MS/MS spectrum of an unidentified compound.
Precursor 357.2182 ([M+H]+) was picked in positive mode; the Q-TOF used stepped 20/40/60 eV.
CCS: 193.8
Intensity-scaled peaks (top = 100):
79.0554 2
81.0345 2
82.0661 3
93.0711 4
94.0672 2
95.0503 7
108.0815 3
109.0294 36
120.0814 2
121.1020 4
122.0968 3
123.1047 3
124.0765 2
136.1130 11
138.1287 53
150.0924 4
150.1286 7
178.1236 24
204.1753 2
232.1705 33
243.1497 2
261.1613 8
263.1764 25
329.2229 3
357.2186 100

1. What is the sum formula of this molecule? C21H28N2O3
2. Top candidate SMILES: Cc1cc(C(=O)NC2C3CCCN(C(=O)C4CC45CC5)C3C2(C)C)co1
